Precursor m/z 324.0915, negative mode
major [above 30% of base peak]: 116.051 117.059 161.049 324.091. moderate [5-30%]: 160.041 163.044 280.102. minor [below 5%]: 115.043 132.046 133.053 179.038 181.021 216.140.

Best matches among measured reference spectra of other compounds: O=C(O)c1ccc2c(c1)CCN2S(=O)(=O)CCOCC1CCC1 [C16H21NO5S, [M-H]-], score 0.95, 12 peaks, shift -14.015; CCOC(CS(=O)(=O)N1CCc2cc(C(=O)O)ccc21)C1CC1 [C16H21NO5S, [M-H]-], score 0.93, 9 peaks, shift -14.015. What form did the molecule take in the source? [M-H]-. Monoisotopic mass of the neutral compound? 325.0984. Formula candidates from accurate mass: C15H19NO5S (+1.2 ppm), C17H16N3O2P (+2.3 ppm), C11H18F2N3O4P (-4.7 ppm), C9H19ClF3N3O4 (-8.7 ppm), C8H19F4N5S2 (-9.3 ppm); 58 CHNOPSFCl formulas within 10 ppm. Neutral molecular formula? C15H19NO5S. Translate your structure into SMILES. COC1(CS(=O)(=O)N2CCc3cc(C(=O)O)ccc32)CCC1. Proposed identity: 1-[(1-methoxycyclobutyl)methanesulfonyl]-2,3-dihydro-1H-indole-5-carboxylic acid. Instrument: Bruker timsTOF Pro 2. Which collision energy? 20/40/60 eV combined. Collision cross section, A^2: 180.6.
